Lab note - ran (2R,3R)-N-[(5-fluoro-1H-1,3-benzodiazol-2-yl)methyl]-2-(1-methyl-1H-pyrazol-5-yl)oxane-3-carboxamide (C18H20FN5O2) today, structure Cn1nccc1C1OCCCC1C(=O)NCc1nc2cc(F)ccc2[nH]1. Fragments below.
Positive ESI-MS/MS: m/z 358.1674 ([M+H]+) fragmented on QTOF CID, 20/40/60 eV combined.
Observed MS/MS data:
+++, over 30%: 149.0520, 358.1681 | ++, 5 to 30%: 147.0925, 166.0783, 167.1190, 192.0576, 193.0985, 340.1576
CCS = 179.0
